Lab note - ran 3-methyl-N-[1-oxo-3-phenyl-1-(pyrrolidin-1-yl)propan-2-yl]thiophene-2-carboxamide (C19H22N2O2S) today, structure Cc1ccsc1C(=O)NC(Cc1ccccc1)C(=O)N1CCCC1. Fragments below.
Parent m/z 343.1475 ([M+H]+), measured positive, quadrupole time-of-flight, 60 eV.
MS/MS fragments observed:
mz: [72.0810, 97.0108, 125.0059]
height: [129, 105, 999]
label: ["C4H10N+", "C5H5S+", "C6H5OS+"]
